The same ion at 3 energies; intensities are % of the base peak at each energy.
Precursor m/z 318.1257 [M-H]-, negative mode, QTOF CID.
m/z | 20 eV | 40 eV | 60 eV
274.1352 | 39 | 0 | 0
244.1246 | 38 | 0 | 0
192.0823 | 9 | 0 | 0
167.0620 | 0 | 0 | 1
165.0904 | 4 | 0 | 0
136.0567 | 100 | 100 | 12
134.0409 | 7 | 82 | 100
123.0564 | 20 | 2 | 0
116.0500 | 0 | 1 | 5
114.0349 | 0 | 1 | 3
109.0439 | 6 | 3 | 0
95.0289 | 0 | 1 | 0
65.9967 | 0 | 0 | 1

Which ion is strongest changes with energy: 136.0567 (C8H7FN-) at the low end, 134.0409 (C8H5FN-) at the high end.
- Determine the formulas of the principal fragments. 274.1352 C15H17FN3O-, 244.1246 C14H15FN3-, 136.0567 C8H7FN-, 134.0409 C8H5FN-, 123.0564 C6H7N2O-
- Formula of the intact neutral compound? C16H18FN3O3
- Enter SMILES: Cn1cc(C2CN(C(C(=O)O)c3ccc(F)cc3)CCO2)cn1
